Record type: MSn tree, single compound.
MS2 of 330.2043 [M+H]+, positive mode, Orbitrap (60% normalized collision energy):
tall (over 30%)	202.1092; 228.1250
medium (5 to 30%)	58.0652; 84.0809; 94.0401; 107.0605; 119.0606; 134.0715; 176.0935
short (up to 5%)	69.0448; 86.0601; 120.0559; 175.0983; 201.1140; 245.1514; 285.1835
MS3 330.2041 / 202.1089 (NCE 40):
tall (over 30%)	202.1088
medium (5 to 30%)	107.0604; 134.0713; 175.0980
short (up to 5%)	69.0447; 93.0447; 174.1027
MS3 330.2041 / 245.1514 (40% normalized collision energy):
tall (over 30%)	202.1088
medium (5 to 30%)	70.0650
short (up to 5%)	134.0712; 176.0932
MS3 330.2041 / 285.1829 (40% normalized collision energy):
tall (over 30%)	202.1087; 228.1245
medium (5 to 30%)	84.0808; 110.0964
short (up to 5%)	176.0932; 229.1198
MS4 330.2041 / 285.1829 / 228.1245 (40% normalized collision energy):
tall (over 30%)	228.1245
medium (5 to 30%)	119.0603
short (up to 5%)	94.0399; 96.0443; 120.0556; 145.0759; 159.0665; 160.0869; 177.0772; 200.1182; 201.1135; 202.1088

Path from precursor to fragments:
C16H24N7O+, minus C6H12N2O gives C10H12N5+
C16H24N7O+, minus C4H7NO gives C12H17N6+
C16H24N7O+, minus CH3NO gives C15H21N6+, minus C3H7N gives C12H14N5+
{"formula": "C16H23N7O", "smiles": "N1(C(C)(C)C(N)=O)CCN(c2nc(C)cc(-n3cccn3)n2)CC1"}
